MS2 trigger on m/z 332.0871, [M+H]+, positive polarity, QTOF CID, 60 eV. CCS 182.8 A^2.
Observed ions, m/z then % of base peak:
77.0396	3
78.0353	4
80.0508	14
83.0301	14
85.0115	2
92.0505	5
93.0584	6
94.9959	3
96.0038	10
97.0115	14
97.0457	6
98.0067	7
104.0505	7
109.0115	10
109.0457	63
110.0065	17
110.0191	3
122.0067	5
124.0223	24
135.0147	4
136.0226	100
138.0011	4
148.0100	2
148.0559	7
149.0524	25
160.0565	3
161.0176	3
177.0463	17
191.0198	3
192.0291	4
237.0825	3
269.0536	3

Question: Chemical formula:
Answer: C16H14FN3O2S
Question: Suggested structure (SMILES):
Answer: Cc1cc(-c2noc(-c3cnc(C4CCCO4)s3)n2)ccc1F
